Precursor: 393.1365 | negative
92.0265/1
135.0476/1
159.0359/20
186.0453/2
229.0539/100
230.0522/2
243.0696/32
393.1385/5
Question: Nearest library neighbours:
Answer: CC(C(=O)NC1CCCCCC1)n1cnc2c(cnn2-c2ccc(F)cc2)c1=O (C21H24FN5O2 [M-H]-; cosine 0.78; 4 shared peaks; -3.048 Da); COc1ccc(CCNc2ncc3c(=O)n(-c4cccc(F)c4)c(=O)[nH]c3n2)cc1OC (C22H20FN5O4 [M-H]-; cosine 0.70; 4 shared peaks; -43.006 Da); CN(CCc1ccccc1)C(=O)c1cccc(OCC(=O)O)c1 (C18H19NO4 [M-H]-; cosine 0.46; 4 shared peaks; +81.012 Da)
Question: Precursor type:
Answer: [M-H]-
Question: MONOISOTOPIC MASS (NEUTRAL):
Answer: 394.1441
Question: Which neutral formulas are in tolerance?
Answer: C21H19FN4O3 (-0.9 ppm), C21H28ClO3P (-6.8 ppm), C12H15F5N10 (+9.2 ppm); 146 CHNOPSFCl formulas within 10 ppm
Question: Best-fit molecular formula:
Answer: C21H19FN4O3
Question: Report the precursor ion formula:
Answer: C21H18FN4O3-
Question: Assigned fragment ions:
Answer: 243.0696 C12H8FN4O-; 229.0539 C11H6FN4O-
Question: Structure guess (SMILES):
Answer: c1(-n2ncc3c(=O)n(CC(O)COCc4ccccc4)cnc32)ccc(F)cc1
Question: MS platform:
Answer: Bruker timsTOF Pro 2
Question: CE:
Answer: stepped 20/40/60 eV
Question: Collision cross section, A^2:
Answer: 190.0
